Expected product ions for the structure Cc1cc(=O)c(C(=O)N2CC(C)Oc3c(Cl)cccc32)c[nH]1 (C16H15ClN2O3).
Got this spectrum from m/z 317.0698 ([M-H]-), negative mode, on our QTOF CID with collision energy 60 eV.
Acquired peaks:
major (above 30% of base peak)	131.0370, 140.9983
moderate (5-30%)	182.0384 [C9H9ClNO-]
minor (below 5%)	105.0211, 107.0380
